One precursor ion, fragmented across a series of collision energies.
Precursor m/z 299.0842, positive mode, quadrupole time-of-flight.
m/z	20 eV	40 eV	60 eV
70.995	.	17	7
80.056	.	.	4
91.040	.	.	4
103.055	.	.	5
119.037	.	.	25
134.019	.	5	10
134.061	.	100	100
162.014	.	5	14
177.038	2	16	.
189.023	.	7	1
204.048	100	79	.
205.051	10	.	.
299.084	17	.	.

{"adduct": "[M+H]+", "formula": "C16H14N2O2S", "smiles": "COc1ccc(-c2nc(COc3ccccn3)cs2)cc1"}
